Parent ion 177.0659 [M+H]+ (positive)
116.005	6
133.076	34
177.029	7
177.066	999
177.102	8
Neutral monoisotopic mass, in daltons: 176.0586. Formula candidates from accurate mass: C9H8N2O2 (+0.3 ppm). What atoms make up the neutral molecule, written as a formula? C9H8N2O2. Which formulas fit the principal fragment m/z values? 133.076 C8H9N2+. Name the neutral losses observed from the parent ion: CO2 (carbon dioxide) to 133.076. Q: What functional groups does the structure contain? carboxylic acid, pyridine, imidazole. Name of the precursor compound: 7-methylimidazo[1,2-a]pyridine-3-carboxylic acid. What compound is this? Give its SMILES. Cc1ccn2c(C(=O)O)cnc2c1. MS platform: Orbitrap ID-X. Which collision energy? NCE 20%.
